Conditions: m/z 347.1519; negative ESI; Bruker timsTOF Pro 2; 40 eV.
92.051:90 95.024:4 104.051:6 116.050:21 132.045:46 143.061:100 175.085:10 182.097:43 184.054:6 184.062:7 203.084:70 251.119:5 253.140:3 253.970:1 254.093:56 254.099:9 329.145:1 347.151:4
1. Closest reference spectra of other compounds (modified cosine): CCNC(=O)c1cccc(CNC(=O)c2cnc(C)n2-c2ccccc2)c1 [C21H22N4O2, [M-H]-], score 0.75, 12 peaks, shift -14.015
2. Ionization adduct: [M-H]-
3. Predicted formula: C20H20N4O2
4. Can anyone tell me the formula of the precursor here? C20H19N4O2-
5. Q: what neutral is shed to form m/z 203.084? C9H8N2
6. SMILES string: CCNC(=O)c1cccc(CNC(=O)c2cncn2-c2ccccc2)c1
7. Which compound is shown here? N-{[3-(ethylcarbamoyl)phenyl]methyl}-1-phenyl-1H-imidazole-5-carboxamide
